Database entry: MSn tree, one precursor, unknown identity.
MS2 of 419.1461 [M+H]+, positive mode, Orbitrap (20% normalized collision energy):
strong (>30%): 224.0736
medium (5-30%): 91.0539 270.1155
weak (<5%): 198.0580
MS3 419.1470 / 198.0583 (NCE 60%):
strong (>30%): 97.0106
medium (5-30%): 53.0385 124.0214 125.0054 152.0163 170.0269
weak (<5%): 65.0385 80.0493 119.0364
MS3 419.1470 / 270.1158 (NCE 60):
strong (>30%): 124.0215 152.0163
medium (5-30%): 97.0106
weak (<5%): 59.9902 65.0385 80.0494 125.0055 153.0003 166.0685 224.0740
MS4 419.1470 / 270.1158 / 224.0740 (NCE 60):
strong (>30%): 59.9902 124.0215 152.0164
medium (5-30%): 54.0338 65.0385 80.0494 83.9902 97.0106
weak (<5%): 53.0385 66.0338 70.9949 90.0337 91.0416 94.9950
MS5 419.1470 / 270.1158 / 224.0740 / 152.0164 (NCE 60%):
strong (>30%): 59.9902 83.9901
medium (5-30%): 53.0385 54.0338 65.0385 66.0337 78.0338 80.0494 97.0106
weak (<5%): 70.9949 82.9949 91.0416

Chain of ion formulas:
C21H27N2O3S2+, minus C12H15NOS gives C9H12NO2S+
C21H27N2O3S2+, minus C8H7NS gives C13H20NO3S+, minus C2H6O gives C11H14NO2S+, minus C4H8O gives C7H6NOS+
- Molecular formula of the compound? C21H26N2O3S2
- Best-matching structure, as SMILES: CCOC(=O)c1c(NC(=S)NCc2ccccc2)sc2c1CC(C)(CC)OC2
